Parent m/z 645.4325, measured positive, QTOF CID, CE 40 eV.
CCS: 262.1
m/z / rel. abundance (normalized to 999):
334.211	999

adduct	[2M+Na]+
formula	C16H29N3O3
smiles	CC1CN(C(=O)NCCNC(=O)CC2CCCCC2)CCO1
name	2-cyclohexyl-N-{2-[(2-methylmorpholine-4-carbonyl)amino]ethyl}acetamide
